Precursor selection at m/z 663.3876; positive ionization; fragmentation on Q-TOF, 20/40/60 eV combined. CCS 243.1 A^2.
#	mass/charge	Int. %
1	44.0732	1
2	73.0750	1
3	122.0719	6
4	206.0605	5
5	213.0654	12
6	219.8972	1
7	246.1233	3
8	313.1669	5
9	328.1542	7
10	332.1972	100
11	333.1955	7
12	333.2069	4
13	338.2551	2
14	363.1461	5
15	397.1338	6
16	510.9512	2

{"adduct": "[2M+H]+", "formula": "C18H25N3O3", "groups": "lactam, methoxy, urea, benzene ring", "smiles": "COc1ccc(C2(CNC(=O)NC3CC(=O)N(C)C3)CCC2)cc1"}
